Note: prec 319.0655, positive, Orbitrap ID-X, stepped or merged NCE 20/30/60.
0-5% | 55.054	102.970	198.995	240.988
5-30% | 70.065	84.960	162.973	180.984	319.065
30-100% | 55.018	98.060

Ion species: [M+H]+
Molecular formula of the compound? C13H13ClF2N2O3
Functional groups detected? amide; lactam; benzene ring; aryl chloride
Best-matching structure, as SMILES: O=C1CCCC(C(=O)Nc2ccc(Cl)cc2OC(F)F)N1
